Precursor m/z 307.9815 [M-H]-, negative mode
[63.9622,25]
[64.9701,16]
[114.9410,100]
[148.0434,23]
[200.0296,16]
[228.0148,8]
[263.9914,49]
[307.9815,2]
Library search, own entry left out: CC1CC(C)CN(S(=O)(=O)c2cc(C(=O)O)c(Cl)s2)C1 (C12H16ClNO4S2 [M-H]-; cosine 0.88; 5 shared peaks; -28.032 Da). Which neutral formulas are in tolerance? C6H8ClF3N3O4P (-1.7 ppm), C7H8Cl2F3N3O3 (-2.3 ppm), C10H12ClNO4S2 (-2.8 ppm); 30 CHNOPSFCl formulas within 5 ppm. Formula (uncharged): C10H12ClNO4S2. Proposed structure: O=C(O)c1cc(S(=O)(=O)N2CCCCC2)sc1Cl. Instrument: Orbitrap ID-X. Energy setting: NCE 15/20/60 merged.
